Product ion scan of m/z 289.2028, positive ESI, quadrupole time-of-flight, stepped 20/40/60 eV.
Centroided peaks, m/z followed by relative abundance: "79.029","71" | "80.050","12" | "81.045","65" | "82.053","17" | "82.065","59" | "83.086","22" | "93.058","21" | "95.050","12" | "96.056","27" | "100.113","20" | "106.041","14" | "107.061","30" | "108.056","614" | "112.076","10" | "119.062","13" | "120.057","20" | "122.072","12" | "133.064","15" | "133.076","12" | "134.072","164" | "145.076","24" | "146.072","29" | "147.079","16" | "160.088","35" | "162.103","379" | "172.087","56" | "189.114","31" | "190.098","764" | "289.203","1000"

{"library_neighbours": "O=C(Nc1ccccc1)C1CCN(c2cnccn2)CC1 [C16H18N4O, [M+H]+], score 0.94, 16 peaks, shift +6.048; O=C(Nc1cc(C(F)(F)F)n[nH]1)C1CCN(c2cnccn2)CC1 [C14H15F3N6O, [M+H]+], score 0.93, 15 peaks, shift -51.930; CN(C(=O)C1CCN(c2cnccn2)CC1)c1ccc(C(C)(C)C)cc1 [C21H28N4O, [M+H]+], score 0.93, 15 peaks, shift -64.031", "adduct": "[M+H]+", "formula": "C16H24N4O", "smiles": "O=C(NC1CCCCC1)C1CCN(c2cnccn2)CC1", "name": "N-cyclohexyl-1-(pyrazin-2-yl)piperidine-4-carboxamide"}
